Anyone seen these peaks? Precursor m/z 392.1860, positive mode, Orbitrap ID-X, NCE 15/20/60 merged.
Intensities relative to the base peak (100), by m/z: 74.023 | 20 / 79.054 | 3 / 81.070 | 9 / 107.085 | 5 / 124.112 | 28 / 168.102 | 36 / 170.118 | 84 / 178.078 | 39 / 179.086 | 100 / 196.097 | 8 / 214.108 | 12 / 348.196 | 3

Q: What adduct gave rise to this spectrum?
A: [M+H]+
Q: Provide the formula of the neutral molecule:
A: C24H25NO4
Q: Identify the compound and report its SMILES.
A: O=C(O)C1CC2CCCCC2N1C(=O)OCC1c2ccccc2-c2ccccc21
